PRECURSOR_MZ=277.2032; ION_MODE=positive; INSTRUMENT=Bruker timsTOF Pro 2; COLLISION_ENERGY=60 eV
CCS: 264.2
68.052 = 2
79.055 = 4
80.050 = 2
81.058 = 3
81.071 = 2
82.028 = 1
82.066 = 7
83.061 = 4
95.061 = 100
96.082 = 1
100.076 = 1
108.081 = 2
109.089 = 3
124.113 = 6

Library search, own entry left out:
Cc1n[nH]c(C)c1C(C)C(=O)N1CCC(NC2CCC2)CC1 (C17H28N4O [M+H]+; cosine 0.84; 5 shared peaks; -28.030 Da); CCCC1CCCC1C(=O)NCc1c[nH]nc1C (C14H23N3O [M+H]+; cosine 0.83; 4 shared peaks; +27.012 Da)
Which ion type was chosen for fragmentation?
[M+H]+
Possible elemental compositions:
C13H29N2O2P (-2.7 ppm), C15H24N4O (+3.3 ppm), C14H28O5 (+8.1 ppm); 8 CHNOPSFCl formulas within 10 ppm
What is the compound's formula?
C15H24N4O
Enter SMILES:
CN(Cc1nccn1C)C(=O)C1CCCNC1C1CC1
